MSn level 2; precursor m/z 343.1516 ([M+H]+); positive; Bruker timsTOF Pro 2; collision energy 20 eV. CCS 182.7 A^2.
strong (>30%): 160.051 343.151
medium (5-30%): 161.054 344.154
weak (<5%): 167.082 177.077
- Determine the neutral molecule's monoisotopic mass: 342.1440
- What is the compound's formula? C16H18N6O3
- Assigned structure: Cn1cc(OC2COCC2NC(=O)c2cnc3c(c2)ncn3C)cn1
